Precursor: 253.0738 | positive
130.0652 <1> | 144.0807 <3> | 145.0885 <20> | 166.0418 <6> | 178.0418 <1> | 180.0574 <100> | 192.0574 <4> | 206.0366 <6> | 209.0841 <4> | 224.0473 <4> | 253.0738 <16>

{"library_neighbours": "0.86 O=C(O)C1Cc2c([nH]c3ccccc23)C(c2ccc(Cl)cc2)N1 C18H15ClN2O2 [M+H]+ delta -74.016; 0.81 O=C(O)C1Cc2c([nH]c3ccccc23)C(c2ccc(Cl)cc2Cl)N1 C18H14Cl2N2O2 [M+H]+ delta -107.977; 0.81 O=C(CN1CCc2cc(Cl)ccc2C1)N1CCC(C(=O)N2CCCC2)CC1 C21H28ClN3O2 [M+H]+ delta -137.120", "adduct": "[M+H]+", "formula": "C12H13ClN2O2", "fragments": "206.0366 C11H9ClNO+; 192.0574 C11H11ClN+; 180.0574 C10H11ClN+; 166.0418 C9H9ClN+; 145.0885 C10H11N+", "smiles": "C1CNCCC12OC(=O)Nc1ccc(Cl)cc12", "instrument": "Orbitrap ID-X", "collision_energy": "NCE 30"}
